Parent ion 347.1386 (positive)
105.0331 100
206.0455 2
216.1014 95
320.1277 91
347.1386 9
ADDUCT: [M+H]+
NEUTRAL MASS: 346.1317
CANDIDATE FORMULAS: C21H18N2O3 (-1.2 ppm), C11H24F2N4O2S2 (+1.3 ppm), C15H23ClF4O2 (-2.7 ppm), C15H24Cl2N4O (-4.0 ppm); 40 CHNOPSFCl formulas within 5 ppm
FORMULA: C21H18N2O3
FRAGMENTS: 320.1277 C20H18NO3+; 216.1014 C13H14NO2+; 105.0331 C7H5O+
SMILES: CCOC(=O)CC1(C#N)c2ccccc2C=CN1C(=O)c1ccccc1
INSTRUMENT: Orbitrap ID-X
COLLISION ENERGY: 15% (normalized)
